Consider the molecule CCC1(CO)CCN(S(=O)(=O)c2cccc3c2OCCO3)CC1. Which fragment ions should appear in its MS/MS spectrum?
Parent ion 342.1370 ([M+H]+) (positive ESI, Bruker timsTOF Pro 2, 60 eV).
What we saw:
# faint [≤ 5 %]
79.0544 [C6H7+]; 82.0653 [C5H8N+]; 83.0495 [C5H7O+]; 98.0973 [C6H12N+]; 112.1132 [C7H14N+]; 114.0921 [C6H12NO+]; 124.1121 [C8H14N+]
# moderate [5–30 %]
77.0389 [C6H5+]; 79.0182 [C5H3O+]; 96.0812 [C6H10N+]; 135.0447 [C8H7O2+]
# intense [> 30 %]
107.0134 [C6H3O2+]
CCS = 172.1
